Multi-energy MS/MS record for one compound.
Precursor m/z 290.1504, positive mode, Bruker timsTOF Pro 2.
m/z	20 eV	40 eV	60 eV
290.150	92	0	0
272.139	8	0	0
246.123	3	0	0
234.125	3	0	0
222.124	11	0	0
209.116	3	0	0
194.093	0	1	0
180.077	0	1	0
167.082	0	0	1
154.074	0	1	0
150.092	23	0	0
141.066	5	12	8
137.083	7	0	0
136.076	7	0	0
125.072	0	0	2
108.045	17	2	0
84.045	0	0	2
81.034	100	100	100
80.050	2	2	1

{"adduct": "[M+H]+", "fragments": "222.124 C11H16N3O2+, 150.092 C9H12NO+, 141.066 C6H9N2O2+, 108.045 C6H6NO+, 81.034 C5H5O+", "formula": "C15H19N3O3", "smiles": "Cn1c(CN(Cc2ccco2)C2CC2)cc(=O)n(C)c1=O"}
